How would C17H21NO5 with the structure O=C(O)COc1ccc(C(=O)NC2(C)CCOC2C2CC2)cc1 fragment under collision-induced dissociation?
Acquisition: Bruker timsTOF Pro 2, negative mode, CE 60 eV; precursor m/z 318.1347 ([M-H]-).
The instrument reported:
(136.041, 4)
(119.050, 4)
(118.030, 16)
(93.034, 100)
(92.026, 7)
CCS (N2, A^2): 201.0
